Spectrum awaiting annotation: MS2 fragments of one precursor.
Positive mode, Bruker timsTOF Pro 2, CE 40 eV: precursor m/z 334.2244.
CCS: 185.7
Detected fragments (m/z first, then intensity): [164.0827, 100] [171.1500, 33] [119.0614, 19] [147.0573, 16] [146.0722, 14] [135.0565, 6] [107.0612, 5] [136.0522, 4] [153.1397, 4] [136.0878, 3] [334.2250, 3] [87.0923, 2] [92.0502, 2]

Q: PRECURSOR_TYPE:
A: [M+H]+
Q: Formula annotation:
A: C17H27N5O2
Q: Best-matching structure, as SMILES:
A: O=C(c1cn[nH]c1C1CCNC1)N1CCN(C2CCCC2O)CC1
Q: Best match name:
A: 2-{4-[5-(pyrrolidin-3-yl)-1H-pyrazole-4-carbonyl]piperazin-1-yl}cyclopentan-1-ol
